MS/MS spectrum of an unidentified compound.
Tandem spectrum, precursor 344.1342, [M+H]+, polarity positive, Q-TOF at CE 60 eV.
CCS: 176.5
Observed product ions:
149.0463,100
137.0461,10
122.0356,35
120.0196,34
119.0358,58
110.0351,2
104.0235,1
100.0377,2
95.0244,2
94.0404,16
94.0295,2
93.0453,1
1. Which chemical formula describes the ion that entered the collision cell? C14H17F3N5O2+
2. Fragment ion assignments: 149.0463 C6H5N4O+, 137.0461 C5H5N4O+, 120.0196 C5H2N3O+, 119.0358 C5H3N4+
3. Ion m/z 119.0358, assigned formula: C5H3N4+
4. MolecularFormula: C14H16F3N5O2
5. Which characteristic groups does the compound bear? amide; pyrazole; pyrimidine; trifluoromethyl
6. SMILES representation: O=C(Cn1[nH]cc2c(=O)ncnc1-2)N(CC(F)(F)F)C1CCCC1
